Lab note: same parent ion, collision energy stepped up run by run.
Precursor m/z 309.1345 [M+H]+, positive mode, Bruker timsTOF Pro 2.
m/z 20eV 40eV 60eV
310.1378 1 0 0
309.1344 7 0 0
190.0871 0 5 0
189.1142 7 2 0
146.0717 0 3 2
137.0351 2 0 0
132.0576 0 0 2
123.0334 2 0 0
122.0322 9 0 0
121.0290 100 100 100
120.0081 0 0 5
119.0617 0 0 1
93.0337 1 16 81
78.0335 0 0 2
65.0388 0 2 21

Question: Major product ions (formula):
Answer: 121.0290 C7H5O2+; 93.0337 C6H5O+; 65.0388 C5H5+
Question: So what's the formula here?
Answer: C17H16N4O2
Question: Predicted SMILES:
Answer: N#Cc1ccc(N2CCN(C(=O)c3ccc(O)cc3)CC2)cn1
